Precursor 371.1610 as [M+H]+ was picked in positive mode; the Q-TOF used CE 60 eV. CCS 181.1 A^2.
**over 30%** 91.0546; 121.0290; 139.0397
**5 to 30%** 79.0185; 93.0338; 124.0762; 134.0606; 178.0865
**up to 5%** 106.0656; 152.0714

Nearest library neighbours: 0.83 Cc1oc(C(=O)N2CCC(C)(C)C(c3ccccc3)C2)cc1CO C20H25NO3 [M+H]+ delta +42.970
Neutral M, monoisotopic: 370.1529
Top-ranked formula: C20H22N2O5
For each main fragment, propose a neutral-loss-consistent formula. 139.0397 C7H7O3+, 121.0290 C7H5O2+, 91.0546 C7H7+
Connectivity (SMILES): CN(Cc1cc(C(=O)O)c(C)o1)C(=O)C1CC(=O)N(Cc2ccccc2)C1
Putative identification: 5-{[1-(1-benzyl-5-oxopyrrolidin-3-yl)-N-methylformamido]methyl}-2-methylfuran-3-carboxylic acid
